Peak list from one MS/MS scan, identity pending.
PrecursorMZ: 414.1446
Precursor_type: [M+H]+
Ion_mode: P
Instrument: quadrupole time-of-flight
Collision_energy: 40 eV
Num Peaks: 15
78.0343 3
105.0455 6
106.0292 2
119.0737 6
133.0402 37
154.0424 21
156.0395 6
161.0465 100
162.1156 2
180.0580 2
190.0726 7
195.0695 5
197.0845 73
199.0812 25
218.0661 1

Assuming [M+H]+, subtracting the adduct gives 414.1446 - 1.0073 = 413.1373 Da for the neutral.
Candidates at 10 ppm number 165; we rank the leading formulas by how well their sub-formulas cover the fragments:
C16H20F5N3O4 -0.2 ppm, 100%
C14H17F2N9O4 +0.4 ppm, 100%
C16H23N5O6S +1.0 ppm, 100%
C19H20ClN7O2 +1.5 ppm, 100%
C18H20N7O3P +1.9 ppm, 100%
C19H20ClN7O2 and C16H20F5N3O4 explain the fragments about equally well. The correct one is C19H20ClN7O2 (+1.5 ppm, RDBE 13).
So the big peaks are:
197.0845 C10H14ClN2+, loss of C9H7N5O2
195.0695 C10H12ClN2+, loss of C9H9N5O2
190.0726 C8H8N5O+, loss of C11H13ClN2O
161.0465 C7H5N4O+, loss of C12H16ClN3O
154.0424 C8H9ClN+, loss of C11H12N6O2
119.0737 C8H9N+, loss of C11H12ClN6O2
105.0455 C6H5N2+, loss of C13H16ClN5O2
Which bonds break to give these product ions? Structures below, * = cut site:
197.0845 *N1CCN(c2ccc(Cl)cc2)CC1
195.0695 *N1CCN(c2ccc(Cl)cc2)CC1
190.0726 *CNC(=O)c1cnc2c(c1)nnn2C
161.0465 *C(=O)c1cnc2c(c1)nnn2C
Compound: N-{2-[4-(4-chlorophenyl)piperazin-1-yl]-2-oxoethyl}-3-methyl-3H-[1,2,3]triazolo[4,5-b]pyridine-6-carboxamide. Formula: C19H20ClN7O2. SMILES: O=C(NCC(=O)N1CCN(c2ccc(Cl)cc2)CC1)c1cnc2c(c1)nnn2C.
